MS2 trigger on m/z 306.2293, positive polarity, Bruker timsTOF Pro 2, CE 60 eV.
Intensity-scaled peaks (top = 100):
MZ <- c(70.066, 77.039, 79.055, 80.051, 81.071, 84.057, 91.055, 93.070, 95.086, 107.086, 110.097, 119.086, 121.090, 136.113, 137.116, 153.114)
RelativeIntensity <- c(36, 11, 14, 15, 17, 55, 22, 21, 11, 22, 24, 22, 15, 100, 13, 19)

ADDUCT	[M+H]+
FORMULA	C16H27N5O
SMILES	CC(CC(=O)Nc1ccn(C2CCNC2)n1)C1CCNCC1
